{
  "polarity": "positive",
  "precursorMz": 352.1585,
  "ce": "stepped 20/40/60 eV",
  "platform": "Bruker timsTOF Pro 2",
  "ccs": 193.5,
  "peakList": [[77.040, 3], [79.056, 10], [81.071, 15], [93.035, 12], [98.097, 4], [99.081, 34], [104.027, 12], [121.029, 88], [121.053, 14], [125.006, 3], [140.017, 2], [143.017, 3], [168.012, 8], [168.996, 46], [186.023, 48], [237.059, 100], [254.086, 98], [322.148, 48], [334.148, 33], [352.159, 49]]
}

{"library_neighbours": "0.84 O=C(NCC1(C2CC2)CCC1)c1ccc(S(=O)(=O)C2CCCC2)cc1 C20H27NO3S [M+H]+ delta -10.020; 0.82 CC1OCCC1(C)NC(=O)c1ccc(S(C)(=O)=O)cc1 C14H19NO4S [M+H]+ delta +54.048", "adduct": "[M+H]+", "candidate_formulas": "C18H25NO4S (+2.3 ppm), C21H22ClN3 (+2.8 ppm), C13H23F2N5O2S (-8.1 ppm), C9H24F2N5O5P (+8.3 ppm); 54 CHNOPSFCl formulas within 10 ppm", "formula": "C18H25NO4S", "fragments": "322.148 C17H24NO3S+, 254.086 C12H16NO3S+, 237.059 C12H13O3S+", "smiles": "C1(CCO)(CNC(=O)c2ccc(S(=O)(=O)C3CCCC3)cc2)CC1", "name": "4-(cyclopentanesulfonyl)-N-{[1-(2-hydroxyethyl)cyclopropyl]methyl}benzamide"}
